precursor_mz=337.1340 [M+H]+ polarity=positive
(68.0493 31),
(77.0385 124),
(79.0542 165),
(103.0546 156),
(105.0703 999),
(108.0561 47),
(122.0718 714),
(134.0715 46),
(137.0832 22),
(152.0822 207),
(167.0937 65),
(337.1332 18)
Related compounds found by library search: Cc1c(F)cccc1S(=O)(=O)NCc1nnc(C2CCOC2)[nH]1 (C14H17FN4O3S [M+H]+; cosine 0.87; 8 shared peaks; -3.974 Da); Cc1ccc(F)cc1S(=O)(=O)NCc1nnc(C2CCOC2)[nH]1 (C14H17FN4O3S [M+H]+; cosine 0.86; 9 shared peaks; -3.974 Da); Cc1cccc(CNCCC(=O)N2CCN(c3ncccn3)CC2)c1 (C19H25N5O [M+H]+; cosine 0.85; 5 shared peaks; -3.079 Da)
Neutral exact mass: 336.1256
Best-fit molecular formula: C15H20N4O3S
Report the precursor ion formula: C15H21N4O3S+
Peaks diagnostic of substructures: 77.0385 = phenyl
Q: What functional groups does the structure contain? sulfonamide; benzene ring
Annotation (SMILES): O1CCC(c2nnc(CNS(=O)(=O)c3ccccc3CC)[nH]2)C1
Which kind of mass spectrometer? Bruker timsTOF Pro 2
Energy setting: 40 eV
CCS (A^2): 180.8
